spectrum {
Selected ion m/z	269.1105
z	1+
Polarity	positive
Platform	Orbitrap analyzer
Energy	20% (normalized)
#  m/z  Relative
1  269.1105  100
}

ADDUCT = [M+H]+
FORMULA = C16H16N2S
RDBE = 10
